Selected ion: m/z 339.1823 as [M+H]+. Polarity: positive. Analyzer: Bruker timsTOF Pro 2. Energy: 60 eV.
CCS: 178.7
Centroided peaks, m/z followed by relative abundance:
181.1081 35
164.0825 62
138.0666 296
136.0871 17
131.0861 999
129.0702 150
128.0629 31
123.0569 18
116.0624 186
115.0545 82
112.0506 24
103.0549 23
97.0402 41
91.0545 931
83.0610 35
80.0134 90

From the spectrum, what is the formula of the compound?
C19H22N4O2
Structure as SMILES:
O=C(C1CCCc2ccccc21)N1CCN(c2ccc(=O)[nH]n2)CC1
Common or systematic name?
6-[4-(1,2,3,4-tetrahydronaphthalene-1-carbonyl)piperazin-1-yl]-2,3-dihydropyridazin-3-one
